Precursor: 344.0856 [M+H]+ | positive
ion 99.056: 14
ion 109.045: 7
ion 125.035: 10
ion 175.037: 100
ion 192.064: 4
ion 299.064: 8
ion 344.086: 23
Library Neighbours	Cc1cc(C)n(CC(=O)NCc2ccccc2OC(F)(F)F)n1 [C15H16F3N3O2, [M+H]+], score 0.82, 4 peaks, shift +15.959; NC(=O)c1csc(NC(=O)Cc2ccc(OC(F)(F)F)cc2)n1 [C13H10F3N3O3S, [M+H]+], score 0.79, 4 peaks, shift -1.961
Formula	C14H12F3N3O4
Fragments	175.037 C8H6F3O+; 125.035 C5H5N2O2+; 99.056 C4H7N2O+
Smiles	Cc1cc(NC(=O)C(=O)NCc2ccccc2OC(F)(F)F)no1
Name	N-(5-methyl-1,2-oxazol-3-yl)-N'-{[2-(trifluoromethoxy)phenyl]methyl}ethanediamide
Instrument	Bruker timsTOF Pro 2
Collision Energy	20 eV
Ccs	175.8
